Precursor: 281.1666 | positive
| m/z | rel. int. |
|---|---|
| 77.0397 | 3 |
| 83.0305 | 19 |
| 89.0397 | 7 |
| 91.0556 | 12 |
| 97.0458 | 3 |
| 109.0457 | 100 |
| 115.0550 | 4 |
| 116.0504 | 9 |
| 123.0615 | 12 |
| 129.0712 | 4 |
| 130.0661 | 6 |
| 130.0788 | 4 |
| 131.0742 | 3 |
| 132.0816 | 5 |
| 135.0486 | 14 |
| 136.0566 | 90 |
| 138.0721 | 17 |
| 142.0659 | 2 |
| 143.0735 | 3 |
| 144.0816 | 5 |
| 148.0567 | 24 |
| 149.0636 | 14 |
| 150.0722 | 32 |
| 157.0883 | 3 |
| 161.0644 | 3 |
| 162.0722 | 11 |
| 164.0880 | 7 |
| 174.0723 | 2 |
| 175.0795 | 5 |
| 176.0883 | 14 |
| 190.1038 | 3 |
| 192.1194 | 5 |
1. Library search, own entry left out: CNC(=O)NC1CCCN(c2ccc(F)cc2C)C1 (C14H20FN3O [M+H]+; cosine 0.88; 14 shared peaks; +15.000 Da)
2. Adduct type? [M+H]+
3. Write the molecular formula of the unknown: C15H21FN2O2
4. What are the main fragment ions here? 150.0722 C9H9FN+, 148.0567 C9H7FN+, 138.0721 C8H9FN+, 136.0566 C8H7FN+, 109.0457 C7H6F+
5. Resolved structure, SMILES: COCC(=O)NC1CCCN(c2cc(C)ccc2F)C1
6. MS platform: Bruker timsTOF Pro 2
7. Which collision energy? 60 eV
8. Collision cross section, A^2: 169.1
